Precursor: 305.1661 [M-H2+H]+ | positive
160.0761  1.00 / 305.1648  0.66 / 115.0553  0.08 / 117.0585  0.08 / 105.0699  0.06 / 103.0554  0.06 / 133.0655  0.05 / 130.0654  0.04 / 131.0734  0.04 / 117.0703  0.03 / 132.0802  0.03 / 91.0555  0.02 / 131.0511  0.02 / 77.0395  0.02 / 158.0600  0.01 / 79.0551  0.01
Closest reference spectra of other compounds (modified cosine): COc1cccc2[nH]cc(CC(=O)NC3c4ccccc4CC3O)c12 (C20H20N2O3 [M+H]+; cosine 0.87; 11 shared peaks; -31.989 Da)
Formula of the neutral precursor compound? C20H22N2O
What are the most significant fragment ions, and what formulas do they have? 160.0761 C10H10NO+, 133.0655 C9H9O+, 131.0734 C9H9N+, 130.0654 C9H8N+, 117.0585 C8H7N+, 115.0553 C9H7+, 105.0699 C8H9+, 103.0554 C8H7+
Top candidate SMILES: c1cccc(C2CCN(C(=O)c3cccc4c3CNCC4)C2)c1
MS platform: Bruker timsTOF Pro 2
Energy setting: stepped 20/40/60 eV
